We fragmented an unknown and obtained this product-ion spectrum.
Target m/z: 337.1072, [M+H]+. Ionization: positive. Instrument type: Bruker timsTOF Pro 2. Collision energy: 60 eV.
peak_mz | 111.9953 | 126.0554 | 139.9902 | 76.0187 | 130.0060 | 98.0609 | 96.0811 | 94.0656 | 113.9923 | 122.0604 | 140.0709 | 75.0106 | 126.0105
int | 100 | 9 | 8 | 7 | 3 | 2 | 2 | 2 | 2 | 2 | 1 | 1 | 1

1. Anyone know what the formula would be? C15H17ClN4O3
2. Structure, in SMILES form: CNC(=O)C1CC(=O)N(C2CN(C(=O)c3ccc(Cl)cn3)C2)C1
